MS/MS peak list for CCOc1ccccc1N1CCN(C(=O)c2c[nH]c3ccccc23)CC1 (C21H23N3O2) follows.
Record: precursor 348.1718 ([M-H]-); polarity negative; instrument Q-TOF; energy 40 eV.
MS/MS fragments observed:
#mz,Height,annotation
116.0514,20,C8H6N-
143.0374,28,C9H5NO-
148.0616,3,
158.0638,2,
159.0586,2,
171.0542,4,C10H7N2O-
185.0713,100,C11H9N2O-
197.0716,54,C12H9N2O-
198.0640,4,
198.0795,8,C12H10N2O-
348.1753,3,
CCS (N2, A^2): 206.0
